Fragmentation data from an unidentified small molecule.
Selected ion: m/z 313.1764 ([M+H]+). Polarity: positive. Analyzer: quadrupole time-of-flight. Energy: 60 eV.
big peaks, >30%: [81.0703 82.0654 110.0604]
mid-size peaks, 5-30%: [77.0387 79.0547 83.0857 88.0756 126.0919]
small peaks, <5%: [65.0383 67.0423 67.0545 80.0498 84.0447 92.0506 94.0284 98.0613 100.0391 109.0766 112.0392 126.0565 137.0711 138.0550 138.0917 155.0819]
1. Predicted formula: C15H24N2O5
2. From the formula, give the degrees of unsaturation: 5
3. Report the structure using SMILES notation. COCCN1CC(C(=O)NC2CCC(C(=O)O)CC2)CC1=O
